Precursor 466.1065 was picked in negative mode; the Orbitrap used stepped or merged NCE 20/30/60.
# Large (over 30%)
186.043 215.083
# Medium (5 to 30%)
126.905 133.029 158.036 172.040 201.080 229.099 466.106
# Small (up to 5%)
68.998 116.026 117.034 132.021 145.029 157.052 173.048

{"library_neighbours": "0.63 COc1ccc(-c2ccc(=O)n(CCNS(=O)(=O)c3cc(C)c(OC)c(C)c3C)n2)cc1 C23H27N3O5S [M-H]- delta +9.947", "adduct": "[M-H]-", "candidate_formulas": "C13H20Cl2F5N9 (-0.2 ppm), C21H20F3N3O4S (+2.4 ppm), C29H19F2NOS (-3.8 ppm), C10H20ClF6N7O5 (+4.1 ppm); 164 CHNOPSFCl formulas within 5 ppm", "formula": "C21H20F3N3O4S", "smiles": "CCOc1ccc(-c2ccc(=O)n(CCNS(=O)(=O)c3ccccc3C(F)(F)F)n2)cc1"}
